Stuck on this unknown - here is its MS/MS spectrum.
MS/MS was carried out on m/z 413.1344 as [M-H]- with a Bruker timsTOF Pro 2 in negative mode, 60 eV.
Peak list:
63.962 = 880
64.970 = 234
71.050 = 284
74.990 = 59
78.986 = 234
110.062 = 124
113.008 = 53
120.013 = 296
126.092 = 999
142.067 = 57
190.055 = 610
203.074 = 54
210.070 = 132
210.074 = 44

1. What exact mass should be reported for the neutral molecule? 414.1413
2. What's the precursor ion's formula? C22H22FN2O3S-
3. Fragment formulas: 190.055 C7H12NO3S-; 126.092 C7H12NO-; 120.013 C3H6NO2S-; 64.970 HO2S-; 63.962 O2S-
4. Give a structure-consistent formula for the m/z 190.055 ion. C7H12NO3S-
5. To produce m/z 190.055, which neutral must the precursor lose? C15H10FN
6. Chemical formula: C22H23FN2O3S
7. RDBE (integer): 12
8. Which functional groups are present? amide; benzene ring; indole; aryl fluoride
9. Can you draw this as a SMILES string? O=C(CCc1c(-c2ccc(F)cc2)[nH]c2ccccc12)NC1CCS(=O)(=O)CC1
